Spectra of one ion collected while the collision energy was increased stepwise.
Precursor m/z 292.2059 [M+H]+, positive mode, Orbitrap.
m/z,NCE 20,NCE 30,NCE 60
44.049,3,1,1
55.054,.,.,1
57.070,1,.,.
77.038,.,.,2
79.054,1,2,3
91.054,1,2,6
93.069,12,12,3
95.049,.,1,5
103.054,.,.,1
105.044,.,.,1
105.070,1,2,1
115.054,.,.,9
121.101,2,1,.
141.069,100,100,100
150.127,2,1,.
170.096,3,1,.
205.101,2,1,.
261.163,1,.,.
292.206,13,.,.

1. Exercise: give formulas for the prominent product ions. 141.069 C11H9+; 93.069 C7H9+
2. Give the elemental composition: C21H25N
3. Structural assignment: CN(CC=CC#CC(C)(C)C)Cc1cccc2ccccc12
4. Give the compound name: terbinafine
